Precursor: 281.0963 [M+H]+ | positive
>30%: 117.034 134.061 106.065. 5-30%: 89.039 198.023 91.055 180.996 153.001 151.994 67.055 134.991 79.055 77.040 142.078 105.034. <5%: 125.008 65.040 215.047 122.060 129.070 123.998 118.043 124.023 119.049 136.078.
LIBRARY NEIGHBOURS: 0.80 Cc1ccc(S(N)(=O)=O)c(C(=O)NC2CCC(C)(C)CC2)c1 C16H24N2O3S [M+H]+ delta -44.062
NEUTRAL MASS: 280.0882
FORMULA: C13H16N2O3S
PRECURSOR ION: C13H17N2O3S+
FRAGMENTS: 198.023 C8H8NO3S+, 180.996 C8H5O3S+, 153.001 C7H5O2S+, 134.061 C8H8NO+, 117.034 C8H5O+, 106.065 C7H8N+, 91.055 C7H7+, 89.039 C7H5+
DIAGNOSTIC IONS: 77.040 = phenyl
SMILES: Cc1ccc(S(N)(=O)=O)c(C(=O)NC2CC=CC2)c1
NAME: N-(cyclopent-3-en-1-yl)-5-methyl-2-sulfamoylbenzamide
INSTRUMENT: Bruker timsTOF Pro 2
COLLISION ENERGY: 40 eV
CCS: 167.7
